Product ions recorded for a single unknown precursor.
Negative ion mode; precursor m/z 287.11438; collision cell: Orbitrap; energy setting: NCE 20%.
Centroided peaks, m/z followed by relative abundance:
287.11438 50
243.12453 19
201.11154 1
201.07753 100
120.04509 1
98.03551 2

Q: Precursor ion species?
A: [M-H]-
Q: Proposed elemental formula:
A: C14H16N4O3
Q: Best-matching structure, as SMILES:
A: CC(C)n1ncnc1CNC(=O)c1cccc(C(=O)O)c1
